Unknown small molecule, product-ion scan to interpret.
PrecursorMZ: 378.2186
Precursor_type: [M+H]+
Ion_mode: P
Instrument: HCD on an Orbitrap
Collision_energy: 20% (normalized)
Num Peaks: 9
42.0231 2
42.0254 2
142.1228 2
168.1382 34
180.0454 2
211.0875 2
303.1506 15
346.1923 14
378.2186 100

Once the [M+H]+ adduct is accounted for, M = 378.2186 - 1.0073 = 377.2113 Da.
Candidates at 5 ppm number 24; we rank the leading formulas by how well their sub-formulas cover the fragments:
C20H28FN3O3 -0.4 ppm, 95%
C15H29ClFN7O +1.9 ppm, 95%
C13H28FN9OS -2.2 ppm, 95%
C21H32NO3P -1.7 ppm, 93%
C22H32ClNO2 -2.2 ppm, 93%
Tied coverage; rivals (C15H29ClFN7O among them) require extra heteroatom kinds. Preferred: C20H28FN3O3, -0.4 ppm, RDBE 8.
Peak-by-peak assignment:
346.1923 C19H25FN3O2+, loss of methanol (CH4O)
303.1506 C17H20FN2O2+, loss of C3H9NO
168.1382 C10H18NO+, loss of C10H11FN2O2
Pretty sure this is COCCN1C2CCC1CC(N(C)C(=O)c1ccc(NC(C)=O)c(F)c1)C2 - formula checks out as C20H28FN3O3.
